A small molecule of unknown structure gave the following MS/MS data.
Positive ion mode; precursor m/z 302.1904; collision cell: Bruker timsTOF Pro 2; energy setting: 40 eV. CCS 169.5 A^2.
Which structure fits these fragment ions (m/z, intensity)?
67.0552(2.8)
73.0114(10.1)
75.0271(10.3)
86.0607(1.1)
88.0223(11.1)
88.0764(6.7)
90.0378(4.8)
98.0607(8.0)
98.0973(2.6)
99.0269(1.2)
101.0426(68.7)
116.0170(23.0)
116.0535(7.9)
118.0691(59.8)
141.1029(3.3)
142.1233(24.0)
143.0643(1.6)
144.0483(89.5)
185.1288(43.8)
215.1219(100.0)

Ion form [M+H]+; neutral M computed as 302.1904 - 1.0073 = 301.1831.
With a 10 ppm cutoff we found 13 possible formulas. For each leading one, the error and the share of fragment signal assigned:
C14H27N3O2S +2.4 ppm, 86%
C19H24FNO -3.5 ppm, 9%
C16H25F2NO2 -7.3 ppm, 9%
C9H25F2N7S -9.6 ppm, 32%
C14H24FN3O3 +9.8 ppm, 10%
m/z 98.0607: C5H8NO+ (C14H27N3O2S); unassigned (C9H25F2N7S).
Since C14H27N3O2S explains more fragment intensity than any rival, it was chosen (+2.4 ppm, RDBE 3).
Proposed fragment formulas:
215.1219 C10H19N2OS+, loss of morpholine (C4H9NO)
185.1288 C9H17N2O2+, loss of C5H11NS
144.0483 C6H10NOS+, loss of C8H18N2O
118.0691 C5H12NS+, loss of C9H16N2O2
101.0426 C5H9S+, loss of C9H19N3O2
This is N-[3-(morpholin-4-yl)butan-2-yl]-1,4-thiazepane-4-carboxamide (C14H27N3O2S): CC(NC(=O)N1CCCSCC1)C(C)N1CCOCC1
